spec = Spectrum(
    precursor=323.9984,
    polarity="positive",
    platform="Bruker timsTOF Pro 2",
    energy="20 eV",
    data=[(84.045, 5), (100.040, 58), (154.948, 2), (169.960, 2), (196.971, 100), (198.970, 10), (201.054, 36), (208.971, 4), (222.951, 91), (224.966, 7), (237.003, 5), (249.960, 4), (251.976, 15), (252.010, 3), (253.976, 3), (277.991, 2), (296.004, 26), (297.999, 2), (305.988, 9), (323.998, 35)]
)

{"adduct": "[M+H]+", "formula": "C12H10BrN3O3", "groups": "carbamate, benzene ring, aryl bromide", "smiles": "O=C1NC(c2nc(-c3ccc(Br)cc3)no2)CCO1", "name": "4-[3-(4-bromophenyl)-1,2,4-oxadiazol-5-yl]-1,3-oxazinan-2-one"}
